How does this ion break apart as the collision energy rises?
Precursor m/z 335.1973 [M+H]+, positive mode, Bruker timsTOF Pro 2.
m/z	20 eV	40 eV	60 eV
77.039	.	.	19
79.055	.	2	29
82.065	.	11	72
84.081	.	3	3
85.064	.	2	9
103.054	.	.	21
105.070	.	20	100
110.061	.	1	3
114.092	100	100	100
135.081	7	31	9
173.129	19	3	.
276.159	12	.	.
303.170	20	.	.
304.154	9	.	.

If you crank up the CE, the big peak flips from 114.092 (C6H12NO+) to 105.070 (C8H9+).
{"fragments": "303.170 C17H23N2O3+, 276.159 C16H22NO3+, 173.129 C8H17N2O2+, 135.081 C9H11O+, 114.092 C6H12NO+, 105.070 C8H9+, 103.054 C8H7+, 82.065 C5H8N+", "formula": "C18H26N2O4", "smiles": "CNC(=O)C1(COC)CCCN1C(=O)Cc1cc(C)ccc1OC"}
